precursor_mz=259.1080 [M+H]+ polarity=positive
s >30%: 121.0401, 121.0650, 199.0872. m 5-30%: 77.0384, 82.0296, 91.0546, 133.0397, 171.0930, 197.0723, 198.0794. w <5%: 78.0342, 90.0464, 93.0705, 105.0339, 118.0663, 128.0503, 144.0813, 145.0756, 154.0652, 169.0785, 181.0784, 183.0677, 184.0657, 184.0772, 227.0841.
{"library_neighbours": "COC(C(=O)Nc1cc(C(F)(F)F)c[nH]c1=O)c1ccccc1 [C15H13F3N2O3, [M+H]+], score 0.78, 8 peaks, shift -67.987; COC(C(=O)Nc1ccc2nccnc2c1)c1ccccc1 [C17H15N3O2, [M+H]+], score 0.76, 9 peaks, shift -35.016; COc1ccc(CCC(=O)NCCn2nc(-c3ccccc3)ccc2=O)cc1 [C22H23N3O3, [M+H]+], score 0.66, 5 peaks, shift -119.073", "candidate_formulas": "C14H14N2O3 (+1.1 ppm), C9H17F3N2OS (-2.5 ppm), C9H15ClN6O (+4.4 ppm), C12H11FN6 (-8.5 ppm); 25 CHNOPSFCl formulas within 10 ppm", "formula": "C14H14N2O3", "fragments": "199.0872 C12H11N2O+; 198.0794 C12H10N2O+; 197.0723 C12H9N2O+; 133.0397 C7H5N2O+; 121.0650 C8H9O+; 121.0401 C6H5N2O+; 91.0546 C7H7+; 77.0384 C6H5+", "diagnostic_ions": "91.0546 = benzyl/tropylium; 77.0384 = phenyl", "groups": "amide; methoxy; benzene ring; pyridine", "smiles": "COC(C(=O)Nc1cnccc1O)c1ccccc1", "instrument": "Bruker timsTOF Pro 2", "collision_energy": "40 eV", "ccs": "161.2"}
